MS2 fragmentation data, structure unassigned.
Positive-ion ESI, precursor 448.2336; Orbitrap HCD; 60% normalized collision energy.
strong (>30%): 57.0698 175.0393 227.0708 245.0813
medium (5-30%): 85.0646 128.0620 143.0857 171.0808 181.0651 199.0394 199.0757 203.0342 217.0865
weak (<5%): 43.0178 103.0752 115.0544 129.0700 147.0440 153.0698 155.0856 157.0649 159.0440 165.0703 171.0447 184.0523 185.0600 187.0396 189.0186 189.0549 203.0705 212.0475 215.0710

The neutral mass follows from [M+NH4]+ as 448.2336 - 18.0338 = 430.1998 Da.
72 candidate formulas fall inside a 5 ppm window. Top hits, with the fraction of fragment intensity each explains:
C15H32FN4O7P +1.2 ppm, 82%
C24H30O7 +1.4 ppm, 100%
C25H26N4O3 -1.7 ppm, 85%
C16H28FN8O3P -1.9 ppm, 78%
With C24H30O7, the peak at m/z 189.0186 becomes C10H5O4+; with C25H26N4O3 it stays unassigned.
Top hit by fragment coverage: C24H30O7 [+1.4 ppm, RDBE 10]
My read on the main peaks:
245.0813 C14H13O4+, loss of C10H21NO3
227.0708 C14H11O3+, loss of C10H23NO4
217.0865 C13H13O3+, loss of C11H21NO4
199.0757 C13H11O2+, loss of C11H23NO5
175.0393 C10H7O3+, loss of C14H27NO4
171.0808 C12H11O+, loss of C12H23NO6
57.0698 C4H9+, loss of C20H25NO7; butyl cation
Substructure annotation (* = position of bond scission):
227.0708 *C1c2c(ccc3ccc(=O)oc23)OC(C)(C)C1*
The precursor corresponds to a C24H30O7 species with structure CC(C)CC(=O)OC1c2c(ccc3ccc(=O)oc23)OC(C)(C)C1OC(=O)CC(C)C.
What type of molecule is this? Phenylpropanoids and polyketides > Coumarins and derivatives > Pyranocoumarins
